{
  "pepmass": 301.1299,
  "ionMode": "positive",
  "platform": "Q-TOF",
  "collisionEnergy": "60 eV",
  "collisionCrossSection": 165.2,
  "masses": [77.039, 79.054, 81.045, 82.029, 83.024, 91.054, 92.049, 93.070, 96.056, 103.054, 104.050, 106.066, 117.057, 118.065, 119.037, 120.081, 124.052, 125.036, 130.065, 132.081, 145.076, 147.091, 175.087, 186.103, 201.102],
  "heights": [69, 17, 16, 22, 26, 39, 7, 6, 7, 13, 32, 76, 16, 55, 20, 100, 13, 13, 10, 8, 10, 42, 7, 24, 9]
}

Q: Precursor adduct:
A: [M+H]+
Q: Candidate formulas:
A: C15H16N4O3 (+1.3 ppm), C11H20F3N2O2P (+3.9 ppm), C10H16F4N4O2 (+5.6 ppm); 36 CHNOPSFCl formulas within 10 ppm
Q: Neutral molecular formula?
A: C15H16N4O3
Q: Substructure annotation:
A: amide, lactam, benzene ring, piperazine
Q: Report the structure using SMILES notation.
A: c1ccccc1N1CCN(C(=O)Cc2nnc(C)o2)CC1=O
